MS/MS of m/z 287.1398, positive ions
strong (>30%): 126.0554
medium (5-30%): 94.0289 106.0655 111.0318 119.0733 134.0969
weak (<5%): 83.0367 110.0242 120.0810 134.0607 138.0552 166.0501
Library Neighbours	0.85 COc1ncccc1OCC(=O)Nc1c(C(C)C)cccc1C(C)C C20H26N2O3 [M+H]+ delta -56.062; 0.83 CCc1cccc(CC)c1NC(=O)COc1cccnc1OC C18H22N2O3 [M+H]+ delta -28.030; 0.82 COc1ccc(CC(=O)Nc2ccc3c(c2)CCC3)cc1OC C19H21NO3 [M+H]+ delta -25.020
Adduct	[M+H]+
Candidate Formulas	C16H18N2O3 (+2.7 ppm), C14H20F2N2S (+3.5 ppm), C10H20F2N2O5 (-5.3 ppm); 31 CHNOPSFCl formulas within 10 ppm
Formula	C16H18N2O3
Groups	amide, methoxy, benzene ring, pyridine
Smiles	CCc1ccccc1NC(=O)COc1ccc(OC)nc1
Instrument	Bruker timsTOF Pro 2
Collision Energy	40 eV
Ccs	171.9
